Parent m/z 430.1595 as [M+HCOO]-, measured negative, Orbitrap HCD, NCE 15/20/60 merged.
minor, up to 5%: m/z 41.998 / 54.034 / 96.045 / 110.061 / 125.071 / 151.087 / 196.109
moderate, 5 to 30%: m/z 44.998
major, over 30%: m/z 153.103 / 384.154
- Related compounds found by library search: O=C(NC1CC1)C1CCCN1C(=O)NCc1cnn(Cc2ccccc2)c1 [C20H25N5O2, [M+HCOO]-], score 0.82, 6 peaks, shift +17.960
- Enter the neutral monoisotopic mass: 385.1613
- Best-fit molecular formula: C18H22F3N3O3
- Which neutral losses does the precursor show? CH2O2 (formic acid from the adduct) to 384.154
- Assigned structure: O=C(NC1CC1)C1CCCN1C(=O)NCCc1ccc(OC(F)(F)F)cc1
